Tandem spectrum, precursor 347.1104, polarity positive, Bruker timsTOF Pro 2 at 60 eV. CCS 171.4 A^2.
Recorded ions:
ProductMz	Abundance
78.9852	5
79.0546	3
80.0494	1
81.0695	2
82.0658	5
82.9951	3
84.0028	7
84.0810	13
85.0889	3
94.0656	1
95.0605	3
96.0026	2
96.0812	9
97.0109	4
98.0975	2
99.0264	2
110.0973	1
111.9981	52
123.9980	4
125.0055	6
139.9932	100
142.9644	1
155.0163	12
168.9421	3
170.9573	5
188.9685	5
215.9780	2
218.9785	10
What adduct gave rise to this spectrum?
[M+H]+
Which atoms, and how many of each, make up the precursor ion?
C14H23N2O4S2+
Label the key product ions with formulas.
218.9785 C7H7O4S2+; 170.9573 C6H3O2S2+; 155.0163 C7H7O2S+; 139.9932 C6H4O2S+; 125.0055 C6H5OS+; 111.9981 C5H4OS+; 96.0812 C6H10N+; 84.0810 C5H10N+
Formula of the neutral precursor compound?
C14H22N2O4S2
Degree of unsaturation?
5
Groups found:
ester, methoxy, secondary amine, sulfonamide, piperidine, thiophene
Report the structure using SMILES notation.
CNCC1CCN(S(=O)(=O)c2c(C)csc2C(=O)OC)CC1
Which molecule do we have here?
methyl 4-methyl-3-({4-[(methylamino)methyl]piperidin-1-yl}sulfonyl)thiophene-2-carboxylate
